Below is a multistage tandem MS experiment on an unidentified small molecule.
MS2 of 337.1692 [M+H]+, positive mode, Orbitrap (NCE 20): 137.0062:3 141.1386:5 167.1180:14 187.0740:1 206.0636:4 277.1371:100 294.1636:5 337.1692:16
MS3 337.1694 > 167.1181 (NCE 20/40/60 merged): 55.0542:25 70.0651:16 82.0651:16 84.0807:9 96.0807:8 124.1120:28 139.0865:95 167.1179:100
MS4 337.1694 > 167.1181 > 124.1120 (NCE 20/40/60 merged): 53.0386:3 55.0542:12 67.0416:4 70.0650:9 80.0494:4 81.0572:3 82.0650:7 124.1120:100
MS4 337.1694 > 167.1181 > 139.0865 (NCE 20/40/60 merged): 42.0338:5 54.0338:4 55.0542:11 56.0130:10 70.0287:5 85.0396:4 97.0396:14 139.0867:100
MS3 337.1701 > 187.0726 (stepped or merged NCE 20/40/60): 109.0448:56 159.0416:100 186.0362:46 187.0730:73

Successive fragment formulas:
C16H25N4O2S+ -(C7H10N2OS)-> C9H15N2O+ -(CHNO)-> C8H14N+
C16H25N4O2S+ -(C7H10N2OS)-> C9H15N2O+ -(C2H4)-> C7H11N2O+
{"formula": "C16H24N4O2S", "smiles": "NC(=O)NC(CC(=O)N1CCC(N2CCCC2)C1)c1cccs1"}
